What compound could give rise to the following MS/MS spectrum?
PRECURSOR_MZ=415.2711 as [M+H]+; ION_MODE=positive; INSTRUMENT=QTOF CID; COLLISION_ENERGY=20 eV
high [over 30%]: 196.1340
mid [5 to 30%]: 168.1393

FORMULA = C23H34N4O3
SMILES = CC(C)CC(C(=O)N1CCC(CNC(=O)c2ccccn2)CC1)N1CCCCC1=O
